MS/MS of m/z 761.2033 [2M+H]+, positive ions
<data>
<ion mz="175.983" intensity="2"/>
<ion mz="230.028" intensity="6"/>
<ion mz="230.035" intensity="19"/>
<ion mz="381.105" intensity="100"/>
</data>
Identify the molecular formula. C16H20N4O3S2. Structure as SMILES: O=c1cc(N2CCC2)cnn1C1CCCN(S(=O)(=O)c2cccs2)C1. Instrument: Bruker timsTOF Pro 2. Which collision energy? 40 eV. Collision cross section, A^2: 253.1.
